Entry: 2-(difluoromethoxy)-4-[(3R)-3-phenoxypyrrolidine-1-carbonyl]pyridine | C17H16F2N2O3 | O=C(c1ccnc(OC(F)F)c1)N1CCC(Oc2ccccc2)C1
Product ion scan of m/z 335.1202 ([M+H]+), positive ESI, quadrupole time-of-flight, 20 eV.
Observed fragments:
```
172.0211; 51
198.0550; 15
241.0786; 24
267.1127; 24
335.1208; 100
```
